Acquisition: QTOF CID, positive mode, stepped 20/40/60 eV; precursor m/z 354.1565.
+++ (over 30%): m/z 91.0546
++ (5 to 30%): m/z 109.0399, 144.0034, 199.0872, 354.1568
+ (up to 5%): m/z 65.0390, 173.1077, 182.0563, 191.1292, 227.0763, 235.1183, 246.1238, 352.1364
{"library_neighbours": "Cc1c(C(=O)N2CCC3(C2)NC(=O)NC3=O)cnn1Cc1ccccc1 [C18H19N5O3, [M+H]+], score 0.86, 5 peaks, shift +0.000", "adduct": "[M+H]+", "neutral_mass": "353.1488", "formula": "C18H19N5O3", "fragments": "199.0872 C12H11N2O+, 173.1077 C11H13N2+, 109.0399 C5H5N2O+, 91.0546 C7H7+", "groups": "amide; benzene ring; morpholine; pyrazole", "smiles": "c1(Cn2ncc(C(=O)N3CCOCC3c3ncon3)c2C)ccccc1", "name": "4-(1-benzyl-5-methyl-1H-pyrazole-4-carbonyl)-3-(1,2,4-oxadiazol-3-yl)morpholine"}
